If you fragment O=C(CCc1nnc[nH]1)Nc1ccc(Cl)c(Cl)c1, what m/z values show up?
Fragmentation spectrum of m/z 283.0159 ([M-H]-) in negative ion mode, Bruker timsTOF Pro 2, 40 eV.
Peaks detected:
- major (30-100%): 94.0409 [C4H4N3-] 122.0356 [C5H4N3O-] 159.9723 [C6H4Cl2N-]
- moderate (5-30%): 95.0252 123.9948 [C6H3ClN-]
CCS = 169.8
